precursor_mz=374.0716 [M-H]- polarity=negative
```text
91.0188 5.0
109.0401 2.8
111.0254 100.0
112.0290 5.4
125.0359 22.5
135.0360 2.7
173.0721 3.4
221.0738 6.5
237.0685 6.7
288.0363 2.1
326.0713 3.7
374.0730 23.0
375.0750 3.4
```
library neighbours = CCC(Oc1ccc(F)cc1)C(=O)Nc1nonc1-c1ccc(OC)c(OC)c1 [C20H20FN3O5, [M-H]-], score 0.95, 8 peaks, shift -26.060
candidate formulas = C18H15ClFN3O3 (+0.7 ppm), C16H12ClF2N7 (-5.9 ppm), C13H13ClF3N7O (-8.9 ppm); 138 CHNOPSFCl formulas within 10 ppm
formula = C18H15ClFN3O3
smiles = CCC(Oc1ccccc1F)C(=O)Nc1nonc1-c1ccc(Cl)cc1
instrument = Bruker timsTOF Pro 2
collision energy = 20/40/60 eV combined
ccs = 181.7
